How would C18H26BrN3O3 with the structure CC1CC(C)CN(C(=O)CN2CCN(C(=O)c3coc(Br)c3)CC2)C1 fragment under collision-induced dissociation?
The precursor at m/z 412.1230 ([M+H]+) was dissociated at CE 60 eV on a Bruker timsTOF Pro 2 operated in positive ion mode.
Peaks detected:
strong (>30%): 172.924 [C5H2BrO2+]
medium (5-30%): 116.934 [C3H2Br+] 144.929 [C4H2BrO+] 162.055 [C9H8NO2+] 215.966 [C7H7BrNO2+] 241.981 [C9H9BrNO2+]
weak (<5%): 98.085 [C5H10N2+]
Ion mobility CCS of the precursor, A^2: 200.7
